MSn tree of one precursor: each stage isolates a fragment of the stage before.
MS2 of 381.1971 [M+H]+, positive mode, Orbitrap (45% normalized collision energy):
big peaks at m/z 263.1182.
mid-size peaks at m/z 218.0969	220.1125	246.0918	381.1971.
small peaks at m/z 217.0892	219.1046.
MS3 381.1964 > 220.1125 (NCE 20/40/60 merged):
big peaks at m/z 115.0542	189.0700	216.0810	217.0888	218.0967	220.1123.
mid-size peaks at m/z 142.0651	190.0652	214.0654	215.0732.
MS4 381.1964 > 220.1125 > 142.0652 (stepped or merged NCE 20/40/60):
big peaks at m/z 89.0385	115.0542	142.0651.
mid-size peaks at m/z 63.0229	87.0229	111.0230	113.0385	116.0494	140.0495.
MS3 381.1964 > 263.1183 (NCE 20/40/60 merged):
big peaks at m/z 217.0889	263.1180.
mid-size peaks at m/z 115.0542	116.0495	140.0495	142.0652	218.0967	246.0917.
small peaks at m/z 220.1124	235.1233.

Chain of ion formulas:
C26H25N2O+ -(C10H11NO)-> C16H14N+ -(C6H6)-> C10H8N+
C26H25N2O+ -(C9H10)-> C17H15N2O+
Formula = C26H24N2O
Smiles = CCC(NC(=O)c1c(C)c(-c2ccccc2)nc2ccccc12)c1ccccc1
